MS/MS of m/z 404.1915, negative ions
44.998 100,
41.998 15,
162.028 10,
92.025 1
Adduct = [M+HCOO]-
Candidate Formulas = C16H24F3N5O (0.0 ppm), C12H30ClN5O5 (-0.7 ppm), C10H26FN7O6 (+1.2 ppm), C14H29N7S2 (+2.0 ppm), C10H29N7O5S (-5.0 ppm); 22 CHNOPSFCl formulas within 5 ppm
Formula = C16H24F3N5O
Fragments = 162.028 C5H3F3N3-; 41.998 CNO-
Instrument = Orbitrap ID-X
Collision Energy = 60% (normalized)
